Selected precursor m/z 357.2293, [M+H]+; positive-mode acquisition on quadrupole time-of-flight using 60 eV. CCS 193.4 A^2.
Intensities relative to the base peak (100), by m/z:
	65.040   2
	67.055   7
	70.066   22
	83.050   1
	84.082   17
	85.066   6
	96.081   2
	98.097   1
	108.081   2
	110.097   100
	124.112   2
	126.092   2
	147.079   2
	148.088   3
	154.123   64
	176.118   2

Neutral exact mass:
356.2212
Formula, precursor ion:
C20H29N4O2+
What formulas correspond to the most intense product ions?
154.123 C9H16NO+, 110.097 C7H12N+, 70.066 C4H8N+
Looking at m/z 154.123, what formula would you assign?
C9H16NO+
Going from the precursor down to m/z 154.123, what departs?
C11H13N3O
Peaks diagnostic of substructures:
70.066 = pyrrolinium (proline/pyrrolidine immonium)
Top-ranked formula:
C20H28N4O2
Total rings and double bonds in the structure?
9
Contained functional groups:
amide; tertiary amine; benzene ring; pyrrolidine; imidazole
Give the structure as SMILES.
O=C(Nc1nc2cc(C)ccc2n1CC)C1CCCN1C1CCOCC1
